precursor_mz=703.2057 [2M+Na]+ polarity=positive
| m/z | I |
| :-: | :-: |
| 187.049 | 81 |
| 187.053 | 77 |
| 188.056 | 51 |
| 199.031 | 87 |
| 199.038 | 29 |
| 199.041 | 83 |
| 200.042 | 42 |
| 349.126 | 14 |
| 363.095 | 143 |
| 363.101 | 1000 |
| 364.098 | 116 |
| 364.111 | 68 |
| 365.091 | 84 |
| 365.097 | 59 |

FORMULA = C15H20N2O5S
PRECURSOR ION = C30H40N4NaO10S2+
SMILES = CS(=O)(=O)NC1CCN(C(=O)CCc2ccccc2C(=O)O)C1
INSTRUMENT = Bruker timsTOF Pro 2
COLLISION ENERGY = 60 eV
CCS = 241.0
